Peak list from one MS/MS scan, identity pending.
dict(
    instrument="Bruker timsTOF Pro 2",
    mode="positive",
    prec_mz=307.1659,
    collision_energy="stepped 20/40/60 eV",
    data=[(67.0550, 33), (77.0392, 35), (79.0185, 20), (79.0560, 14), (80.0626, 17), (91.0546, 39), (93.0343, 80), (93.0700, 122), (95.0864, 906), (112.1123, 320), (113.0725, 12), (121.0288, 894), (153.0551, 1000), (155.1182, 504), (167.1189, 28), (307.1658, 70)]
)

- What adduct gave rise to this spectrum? [M+H]+
- Formula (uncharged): C16H22N2O4
- Notes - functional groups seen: ester, methoxy, urea, furan
- Report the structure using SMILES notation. COC(=O)c1cc(CNC(=O)NC(C2CC2)C2CC2)oc1C
